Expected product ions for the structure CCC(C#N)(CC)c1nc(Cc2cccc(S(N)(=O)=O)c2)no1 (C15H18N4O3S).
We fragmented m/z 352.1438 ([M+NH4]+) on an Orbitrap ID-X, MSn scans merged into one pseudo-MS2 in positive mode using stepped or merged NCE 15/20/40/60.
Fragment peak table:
```text
335.117	100 "C15H19N4O3S+"
116.049	56
254.129	54 "C15H16N3O+"
69.070	31 "C5H9+"
131.060	24 "C8H7N2+"
158.071	13 "C9H8N3+"
153.001	9 "C7H5O2S+"
```
